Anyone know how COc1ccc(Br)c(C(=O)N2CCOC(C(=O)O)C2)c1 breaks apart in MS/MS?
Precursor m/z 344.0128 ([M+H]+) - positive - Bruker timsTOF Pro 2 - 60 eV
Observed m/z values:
77.039; 4 C6H5+ / 78.047; 33 C6H6+ / 94.042; 3 / 124.052; 4 / 141.942; 15 C5H3Br+ / 154.950; 55 C6H4Br+ / 156.966; 7 C6H6Br+ / 169.937; 100 C6H3BrO+ / 184.960; 27 C7H6BrO+ / 212.958; 15
